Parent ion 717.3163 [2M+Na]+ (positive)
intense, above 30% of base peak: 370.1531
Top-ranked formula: C21H21N3O2
Instrument: Bruker timsTOF Pro 2
Collision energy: 60 eV
Collision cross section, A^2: 267.8
